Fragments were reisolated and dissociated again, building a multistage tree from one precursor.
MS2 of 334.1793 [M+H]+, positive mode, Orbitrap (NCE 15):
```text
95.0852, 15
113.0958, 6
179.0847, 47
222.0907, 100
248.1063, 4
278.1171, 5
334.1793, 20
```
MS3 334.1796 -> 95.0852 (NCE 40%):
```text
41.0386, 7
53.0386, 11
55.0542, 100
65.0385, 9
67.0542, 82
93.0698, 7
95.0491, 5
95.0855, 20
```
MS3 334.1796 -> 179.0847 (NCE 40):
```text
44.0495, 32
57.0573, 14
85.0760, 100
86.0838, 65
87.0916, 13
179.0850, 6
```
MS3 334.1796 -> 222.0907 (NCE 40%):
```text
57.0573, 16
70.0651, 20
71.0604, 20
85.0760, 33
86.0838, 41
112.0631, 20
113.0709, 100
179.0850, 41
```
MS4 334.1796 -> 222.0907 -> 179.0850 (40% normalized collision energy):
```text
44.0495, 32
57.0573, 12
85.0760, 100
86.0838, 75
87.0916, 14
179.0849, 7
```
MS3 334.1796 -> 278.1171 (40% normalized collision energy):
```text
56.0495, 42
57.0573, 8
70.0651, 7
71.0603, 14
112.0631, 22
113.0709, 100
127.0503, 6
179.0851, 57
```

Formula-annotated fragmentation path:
C14H28N3O4S+ -(C7H17N3O4S)-> C7H11+
C14H28N3O4S+ -(C8H13NO2)-> C6H15N2O2S+
C14H28N3O4S+ -(C7H12O)-> C7H16N3O3S+ -(CHNO)-> C6H15N2O2S+
C14H28N3O4S+ -(C4H8)-> C10H20N3O4S+
- Suggest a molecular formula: C14H27N3O4S
- Give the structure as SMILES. CCS(=O)(=O)N1CCN(C(=O)NC2CCOC(C)(C)C2)CC1
